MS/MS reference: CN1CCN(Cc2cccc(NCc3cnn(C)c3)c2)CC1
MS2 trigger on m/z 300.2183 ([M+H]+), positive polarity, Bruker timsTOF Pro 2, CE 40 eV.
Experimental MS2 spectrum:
{91.0554/23% C7H7+ | 95.0614/16% C5H7N2+ | 117.0580/2% C8H7N+ | 118.0659/100% C8H8N+ | 159.0925/3% C10H11N2+ | 160.1004/3% C10H12N2+ | 200.1199/8% C12H14N3+}
CCS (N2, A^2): 165.8
